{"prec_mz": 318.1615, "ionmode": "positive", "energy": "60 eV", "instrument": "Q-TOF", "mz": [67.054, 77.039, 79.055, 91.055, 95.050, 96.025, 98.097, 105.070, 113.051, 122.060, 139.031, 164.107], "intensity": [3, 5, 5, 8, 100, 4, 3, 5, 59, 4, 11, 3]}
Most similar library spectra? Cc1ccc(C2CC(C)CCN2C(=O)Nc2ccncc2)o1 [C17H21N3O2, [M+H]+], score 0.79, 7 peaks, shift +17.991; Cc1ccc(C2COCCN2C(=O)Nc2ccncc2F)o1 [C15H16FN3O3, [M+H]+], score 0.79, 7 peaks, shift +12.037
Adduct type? [M+H]+
Theoretical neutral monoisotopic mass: 317.1540
Neutral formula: C17H20FN3O2
Key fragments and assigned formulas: 139.031 C6H4FN2O+, 113.051 C5H6FN2+, 105.070 C8H9+, 96.025 C5H3FN+, 95.050 C6H7O+, 91.055 C7H7+, 79.055 C6H7+, 77.039 C6H5+
Identify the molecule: N-(3-fluoropyridin-4-yl)-4-methyl-2-(5-methylfuran-2-yl)piperidine-1-carboxamide
2D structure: c1(C2CC(C)CCN2C(=O)Nc2ccncc2F)ccc(C)o1
